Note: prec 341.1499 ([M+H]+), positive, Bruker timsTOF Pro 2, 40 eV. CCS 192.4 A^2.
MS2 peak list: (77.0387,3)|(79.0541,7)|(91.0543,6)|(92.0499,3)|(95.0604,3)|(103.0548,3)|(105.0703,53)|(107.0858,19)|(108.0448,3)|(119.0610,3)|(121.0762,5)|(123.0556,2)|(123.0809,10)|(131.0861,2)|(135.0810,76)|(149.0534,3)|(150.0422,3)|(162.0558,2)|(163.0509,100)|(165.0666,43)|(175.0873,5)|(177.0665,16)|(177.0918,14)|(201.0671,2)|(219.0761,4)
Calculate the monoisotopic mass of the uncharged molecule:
340.1423
Which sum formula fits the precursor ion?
C19H21N2O4+
Identify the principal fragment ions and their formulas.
163.0509 C8H7N2O2+, 135.0810 C9H11O+, 105.0703 C8H9+
What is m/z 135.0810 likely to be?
C9H11O+
Lost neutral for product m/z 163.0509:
C11H14O2
So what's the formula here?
C19H20N2O4
Calc. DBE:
11
Which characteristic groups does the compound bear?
amide; benzene ring
Q: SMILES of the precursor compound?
c1c(OCCC(=O)Nc2ccc3c(c2)oc(=O)n3C)ccc(C)c1C
